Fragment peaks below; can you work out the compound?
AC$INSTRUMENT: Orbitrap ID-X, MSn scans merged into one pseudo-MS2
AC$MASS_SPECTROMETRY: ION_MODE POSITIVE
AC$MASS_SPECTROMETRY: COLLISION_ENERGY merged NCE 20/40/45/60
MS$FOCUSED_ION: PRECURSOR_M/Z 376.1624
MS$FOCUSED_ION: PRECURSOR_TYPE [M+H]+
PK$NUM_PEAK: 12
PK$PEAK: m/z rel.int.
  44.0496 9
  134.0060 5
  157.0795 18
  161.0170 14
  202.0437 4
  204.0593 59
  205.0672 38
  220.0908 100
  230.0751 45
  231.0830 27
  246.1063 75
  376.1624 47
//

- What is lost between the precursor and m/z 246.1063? C5H10N2S
- What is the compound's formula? C18H25N5S2
- Structure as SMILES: c12ncnc(N3CCN(C4=NCC(C)(C)S4)CC3)c1cc(C(C)C)s2
- Name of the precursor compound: MI-3
